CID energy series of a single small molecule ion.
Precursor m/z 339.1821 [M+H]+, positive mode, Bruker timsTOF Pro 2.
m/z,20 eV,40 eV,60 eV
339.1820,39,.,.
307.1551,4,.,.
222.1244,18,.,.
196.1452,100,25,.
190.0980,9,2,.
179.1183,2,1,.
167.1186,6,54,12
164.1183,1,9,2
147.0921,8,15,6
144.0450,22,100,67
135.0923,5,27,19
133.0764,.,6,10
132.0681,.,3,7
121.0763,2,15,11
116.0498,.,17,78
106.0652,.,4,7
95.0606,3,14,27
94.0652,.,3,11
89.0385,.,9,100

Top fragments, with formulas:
222.1244 C11H16N3O2+; 196.1452 C10H18N3O+; 167.1186 C9H15N2O+; 147.0921 C9H11N2+; 144.0450 C9H6NO+; 135.0923 C8H11N2+; 133.0764 C8H9N2+; 121.0763 C7H9N2+
Elemental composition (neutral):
C19H22N4O2
Propose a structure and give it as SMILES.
COCC1CN(C(=O)c2cc3ccccc3[nH]2)CC1c1cnn(C)c1
Identify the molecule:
2-[(3S,4R)-3-(methoxymethyl)-4-(1-methyl-1H-pyrazol-4-yl)pyrrolidine-1-carbonyl]-1H-indole
